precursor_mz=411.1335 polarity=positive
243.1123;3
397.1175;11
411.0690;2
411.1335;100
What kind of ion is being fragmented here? [M+H]+
Molecular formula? C20H19ClN6O2
Which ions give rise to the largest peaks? 397.1175 C19H18ClN6O2+
Structural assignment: COC(=O)c1ccc2nc(C3CCN(c4ncnc5[nH]cc(Cl)c45)CC3)[nH]c2c1
MS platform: Orbitrap ID-X
Collision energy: NCE 20%
